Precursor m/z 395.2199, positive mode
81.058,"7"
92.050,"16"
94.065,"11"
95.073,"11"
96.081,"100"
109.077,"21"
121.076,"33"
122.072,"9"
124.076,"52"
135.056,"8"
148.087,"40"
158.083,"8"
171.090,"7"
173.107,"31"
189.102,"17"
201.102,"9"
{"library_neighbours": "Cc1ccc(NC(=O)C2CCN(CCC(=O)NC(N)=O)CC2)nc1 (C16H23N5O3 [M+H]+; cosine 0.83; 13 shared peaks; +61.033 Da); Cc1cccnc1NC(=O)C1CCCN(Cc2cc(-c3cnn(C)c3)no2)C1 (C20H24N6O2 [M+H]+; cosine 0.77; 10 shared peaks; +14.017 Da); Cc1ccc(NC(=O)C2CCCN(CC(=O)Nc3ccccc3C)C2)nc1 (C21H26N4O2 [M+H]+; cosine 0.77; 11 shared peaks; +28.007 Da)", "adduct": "[M+H]+", "formula": "C21H26N6O2", "fragments": "148.087 C8H10N3+, 124.076 C7H10NO+, 96.081 C6H10N+", "smiles": "n1cc(-c2cc(CN3CCC(C(=O)Nc4ccc(C)cn4)CC3)on2)c(C)n1C", "instrument": "Bruker timsTOF Pro 2", "collision_energy": "60 eV", "ccs": "200.2"}
